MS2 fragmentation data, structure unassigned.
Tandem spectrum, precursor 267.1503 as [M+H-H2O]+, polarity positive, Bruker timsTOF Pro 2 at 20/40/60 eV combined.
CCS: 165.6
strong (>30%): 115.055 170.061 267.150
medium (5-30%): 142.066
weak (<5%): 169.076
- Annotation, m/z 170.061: C11H8NO+
- Elemental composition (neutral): C17H20N2O2
- Give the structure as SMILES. Cc1ccc2cccc(C(=O)N3CCCCC3CO)c2n1
- Compound: [1-(2-methylquinoline-8-carbonyl)piperidin-2-yl]methanol
